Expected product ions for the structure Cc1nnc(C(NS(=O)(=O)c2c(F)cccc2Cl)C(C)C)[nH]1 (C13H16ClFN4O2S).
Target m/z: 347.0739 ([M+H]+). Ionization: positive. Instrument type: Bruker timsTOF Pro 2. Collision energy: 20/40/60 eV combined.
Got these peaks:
96.0557:16 97.0633:7 110.0717:9 123.0795:5 138.1031:100 347.0735:7
